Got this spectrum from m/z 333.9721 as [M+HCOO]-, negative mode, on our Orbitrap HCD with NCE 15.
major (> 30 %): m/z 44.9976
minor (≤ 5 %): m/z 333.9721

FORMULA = C10H9BrFNO3
GROUPS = alcohol; carbamate; benzene ring; aryl fluoride; aryl bromide
SMILES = O=C1OC(CO)CN1c1ccc(Br)c(F)c1
